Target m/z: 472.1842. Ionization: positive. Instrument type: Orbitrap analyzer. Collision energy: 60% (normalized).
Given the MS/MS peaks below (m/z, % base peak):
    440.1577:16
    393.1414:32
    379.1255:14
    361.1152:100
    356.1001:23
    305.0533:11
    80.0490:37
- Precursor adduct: [M+H]+
- Assigned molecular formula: C25H24F3N3O3
- Formula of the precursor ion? C25H25F3N3O3+
- Which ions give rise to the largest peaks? 440.1577 C24H21F3N3O2+, 393.1414 C23H19F2N2O2+, 356.1001 C19H13F3N3O+, 305.0533 C15H8F3N2O2+, 80.0490 C5H6N+
- Which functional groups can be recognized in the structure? ester, ketone, methoxy, aniline nitrogen, benzene ring, pyridine, trifluoromethyl
- Structure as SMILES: COC(=O)C1=C(N)N(c2cccc(C(F)(F)F)c2)C2=C(C(=O)CC(C)(C)C2)C1c1cccnc1
